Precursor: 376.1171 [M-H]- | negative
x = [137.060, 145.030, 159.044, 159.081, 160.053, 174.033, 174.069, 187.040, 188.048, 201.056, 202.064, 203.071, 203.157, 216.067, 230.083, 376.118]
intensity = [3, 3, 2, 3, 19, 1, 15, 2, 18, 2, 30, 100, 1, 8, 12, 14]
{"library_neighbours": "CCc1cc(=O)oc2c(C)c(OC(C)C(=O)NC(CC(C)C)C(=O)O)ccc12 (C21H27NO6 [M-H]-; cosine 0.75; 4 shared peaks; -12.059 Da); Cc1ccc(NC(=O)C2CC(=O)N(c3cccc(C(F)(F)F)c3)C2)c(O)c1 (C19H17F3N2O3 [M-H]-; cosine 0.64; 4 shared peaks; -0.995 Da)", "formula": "C20H18F3NO3", "precursor_ion": "C20H17F3NO3-", "smiles": "CCc1cc2c(CN(C)Cc3cc(F)c(F)c(F)c3)cc(=O)oc2cc1O", "name": "6-ethyl-7-hydroxy-4-({methyl[(3,4,5-trifluorophenyl)methyl]amino}methyl)-2H-chromen-2-one", "instrument": "Bruker timsTOF Pro 2", "collision_energy": "40 eV", "ccs": "188.6"}
